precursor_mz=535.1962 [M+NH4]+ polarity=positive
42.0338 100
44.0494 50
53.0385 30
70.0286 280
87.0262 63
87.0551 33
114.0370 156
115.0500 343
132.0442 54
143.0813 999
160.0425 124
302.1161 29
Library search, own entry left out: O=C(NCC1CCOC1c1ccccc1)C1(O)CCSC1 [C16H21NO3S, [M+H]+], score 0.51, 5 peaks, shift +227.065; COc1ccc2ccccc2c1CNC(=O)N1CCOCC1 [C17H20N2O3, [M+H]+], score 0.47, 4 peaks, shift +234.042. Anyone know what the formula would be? C23H27N5O7S. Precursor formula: C23H31N6O7S+. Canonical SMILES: CCN1CCN(C(=O)NC(C(=O)NC2C(=O)N3C2SC(C)(C)C3C(=O)O)c2ccccc2)C(=O)C1=O. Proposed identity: piperacillin. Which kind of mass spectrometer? Orbitrap ID-X, MSn scans merged into one pseudo-MS2. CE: stepped or merged NCE 15/20/40/60.
